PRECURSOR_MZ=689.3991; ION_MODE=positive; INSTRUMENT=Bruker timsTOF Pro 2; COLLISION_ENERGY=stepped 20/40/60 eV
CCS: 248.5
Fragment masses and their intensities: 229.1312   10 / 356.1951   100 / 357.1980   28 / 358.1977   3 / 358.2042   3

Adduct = [2M+Na]+
Formula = C18H27N3O3
Fragments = 356.1951 C18H27N3NaO3+; 229.1312 C12H18N2NaO+
Smiles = COc1cccc(N2CCC(CNC(=O)NCC3CCCO3)C2)c1
Name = 3-{[1-(3-methoxyphenyl)pyrrolidin-3-yl]methyl}-1-[(oxolan-2-yl)methyl]urea
